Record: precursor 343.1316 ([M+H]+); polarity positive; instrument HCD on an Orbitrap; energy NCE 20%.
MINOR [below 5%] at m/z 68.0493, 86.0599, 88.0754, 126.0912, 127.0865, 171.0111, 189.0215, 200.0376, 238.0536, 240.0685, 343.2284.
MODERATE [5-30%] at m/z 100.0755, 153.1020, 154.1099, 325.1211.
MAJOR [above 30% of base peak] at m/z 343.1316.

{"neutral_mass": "342.1249", "formula": "C15H22N2O5S", "groups": "alcohol; methoxy; tertiary amine; sulfonamide; benzene ring; morpholine; pyrrolidine", "smiles": "COc1ccccc1S(=O)(=O)N1CC(O)C(N2CCOCC2)C1"}
